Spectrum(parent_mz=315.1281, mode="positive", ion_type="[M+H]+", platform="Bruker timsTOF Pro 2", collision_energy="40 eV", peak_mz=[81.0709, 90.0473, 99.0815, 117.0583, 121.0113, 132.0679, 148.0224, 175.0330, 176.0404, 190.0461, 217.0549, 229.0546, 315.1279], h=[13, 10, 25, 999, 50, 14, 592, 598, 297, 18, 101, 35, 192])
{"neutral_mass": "314.1201", "formula": "C16H18N4OS", "smiles": "c1ccc(-c2cn3nc(NCC4CCOCC4)sc3n2)cc1"}
